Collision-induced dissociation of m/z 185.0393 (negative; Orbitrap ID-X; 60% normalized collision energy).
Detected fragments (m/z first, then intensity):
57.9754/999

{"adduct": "[M-H]-", "formula": "C7H10N2O2S", "smiles": "CC(C)(C)c1nnc(C(=O)O)s1"}
